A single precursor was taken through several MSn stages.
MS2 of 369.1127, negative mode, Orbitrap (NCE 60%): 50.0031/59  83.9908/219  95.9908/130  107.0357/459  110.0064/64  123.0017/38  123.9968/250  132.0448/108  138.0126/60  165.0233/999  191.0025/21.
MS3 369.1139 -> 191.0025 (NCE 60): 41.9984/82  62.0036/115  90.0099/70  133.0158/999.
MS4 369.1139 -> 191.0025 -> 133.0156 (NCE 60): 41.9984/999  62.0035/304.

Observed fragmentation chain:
C17H17N6O2S- -(C10H14N2O)-> C7H3N4OS- -(C2H2S)-> C5HN4O-
ADDUCT: [M-H]-
FORMULA: C17H18N6O2S
SMILES: CN(C)C(=O)Cc1ccccc1NC(=O)Nc1cn[nH]c1-c1nccs1
NAME: N,N-dimethyl-2-[2-({[3-(1,3-thiazol-2-yl)-1H-pyrazol-4-yl]carbamoyl}amino)phenyl]acetamide
